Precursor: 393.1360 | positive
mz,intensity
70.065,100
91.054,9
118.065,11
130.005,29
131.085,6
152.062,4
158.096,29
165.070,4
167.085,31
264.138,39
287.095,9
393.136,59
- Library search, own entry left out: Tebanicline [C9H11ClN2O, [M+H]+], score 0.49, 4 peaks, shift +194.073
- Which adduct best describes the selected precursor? [M+H]+
- How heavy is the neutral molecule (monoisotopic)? 392.1292
- Possible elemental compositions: C14H22F5N2O3P (-0.2 ppm), C15H22ClF5N2O2 (-0.7 ppm), C23H21ClN2O2 (-1.1 ppm), C10H20ClF3N8O3 (-3.0 ppm), C14H29ClO8S (+4.0 ppm); 76 CHNOPSFCl formulas within 5 ppm
- Which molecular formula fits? C23H21ClN2O2
- Write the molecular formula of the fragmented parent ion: C23H22ClN2O2+
- Candidate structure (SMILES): c1ccccc1C(C(=O)N1CCC(Oc2ccncc2Cl)C1)c1ccccc1
- Instrument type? Orbitrap ID-X, MSn scans merged into one pseudo-MS2
- Collision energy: NCE 15/20/30/40/60 merged
